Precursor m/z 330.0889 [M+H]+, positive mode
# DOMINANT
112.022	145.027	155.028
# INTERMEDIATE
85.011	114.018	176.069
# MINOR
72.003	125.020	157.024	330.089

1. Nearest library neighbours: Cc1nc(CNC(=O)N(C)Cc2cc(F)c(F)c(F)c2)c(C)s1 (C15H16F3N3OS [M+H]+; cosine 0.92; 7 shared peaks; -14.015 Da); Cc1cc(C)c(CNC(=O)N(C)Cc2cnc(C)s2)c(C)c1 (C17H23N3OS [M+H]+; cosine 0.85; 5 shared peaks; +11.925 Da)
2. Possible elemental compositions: C18H16ClNO3 (-0.8 ppm), C14H14F3N3OS (+2.0 ppm), C12H17ClN5O2P (+2.4 ppm), C9H9F2N9O3 (+6.0 ppm), C7H15F4N3O7 (-9.1 ppm); 71 CHNOPSFCl formulas within 10 ppm
3. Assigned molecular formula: C14H14F3N3OS
4. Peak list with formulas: 176.069 C8H9F3N+, 155.028 C6H7N2OS+, 145.027 C7H4F3+, 125.020 C7H3F2+, 112.022 C5H6NS+
5. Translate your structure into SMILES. Cc1cnc(CNC(=O)N(C)Cc2cc(F)c(F)c(F)c2)s1
6. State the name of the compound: 1-methyl-3-[(5-methyl-1,3-thiazol-2-yl)methyl]-1-[(3,4,5-trifluorophenyl)methyl]urea
7. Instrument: Bruker timsTOF Pro 2
8. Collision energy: stepped 20/40/60 eV
9. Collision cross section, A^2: 173.0
